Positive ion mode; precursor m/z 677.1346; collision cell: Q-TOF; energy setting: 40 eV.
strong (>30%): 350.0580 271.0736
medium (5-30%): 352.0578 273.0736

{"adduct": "[2M+Na]+", "formula": "C13H17N3O3S2"}
